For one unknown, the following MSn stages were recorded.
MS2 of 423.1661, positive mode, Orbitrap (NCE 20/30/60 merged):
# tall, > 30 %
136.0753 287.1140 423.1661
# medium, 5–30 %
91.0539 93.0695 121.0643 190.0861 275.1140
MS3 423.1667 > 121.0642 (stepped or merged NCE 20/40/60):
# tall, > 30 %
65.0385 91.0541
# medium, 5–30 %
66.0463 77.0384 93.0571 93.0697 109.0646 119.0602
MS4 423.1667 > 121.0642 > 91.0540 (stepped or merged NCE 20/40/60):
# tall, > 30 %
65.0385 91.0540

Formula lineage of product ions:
C22H23N4O5+ -(C14H14N4O4)-> C8H9O+ -(CH2O)-> C7H7+
Q: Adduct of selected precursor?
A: [M+H]+
Q: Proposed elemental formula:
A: C22H22N4O5
Q: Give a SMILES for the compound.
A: COc1ccc(N2CC(c3nnc(NC(=O)COc4ccc(C)cc4)o3)CC2=O)cc1
